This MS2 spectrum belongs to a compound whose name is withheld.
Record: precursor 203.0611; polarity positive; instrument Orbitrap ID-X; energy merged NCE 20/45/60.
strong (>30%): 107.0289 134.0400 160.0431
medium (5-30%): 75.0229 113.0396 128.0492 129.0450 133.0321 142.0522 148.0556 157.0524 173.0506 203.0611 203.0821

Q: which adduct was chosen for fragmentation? [M+H-H2O]+. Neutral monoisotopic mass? 220.0648. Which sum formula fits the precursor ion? C11H8FN2O+. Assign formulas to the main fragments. 173.0506 C10H6FN2+, 160.0431 C9H5FN2+, 142.0522 C9H6N2+. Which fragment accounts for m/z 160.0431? C9H5FN2+. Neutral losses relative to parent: CH2O (formaldehyde) to 173.0506. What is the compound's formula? C11H9FN2O2. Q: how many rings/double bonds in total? 8. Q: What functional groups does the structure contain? carboxylic acid; benzene ring; pyrazole; aryl fluoride. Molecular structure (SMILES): Cc1cc(C(=O)O)nn1-c1ccc(F)cc1.
